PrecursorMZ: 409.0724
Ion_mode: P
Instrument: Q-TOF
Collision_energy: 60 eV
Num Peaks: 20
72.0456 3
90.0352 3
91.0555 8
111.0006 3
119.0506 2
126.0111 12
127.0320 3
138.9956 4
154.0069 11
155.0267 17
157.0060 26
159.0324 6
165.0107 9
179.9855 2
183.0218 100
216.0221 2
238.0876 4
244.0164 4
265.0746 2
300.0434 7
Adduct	[M+H]+
Formula	C19H18Cl2N2O4
Fragments	300.0434 C16H11ClNO3+; 183.0218 C9H8ClO2+; 165.0107 C9H6ClO+; 157.0060 C7H6ClO2+; 155.0267 C8H8ClO+; 154.0069 C7H5ClNO+; 126.0111 C6H5ClN+; 91.0555 C7H7+
Diagnostic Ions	91.0555 = benzyl/tropylium
Name	4-chloro-3-[2-(8-chloro-2,3-dihydro-1,4-benzodioxin-6-yl)acetamido]-N,N-dimethylbenzamide
Smiles	CN(C)C(=O)c1ccc(Cl)c(NC(=O)Cc2cc(Cl)c3c(c2)OCCO3)c1
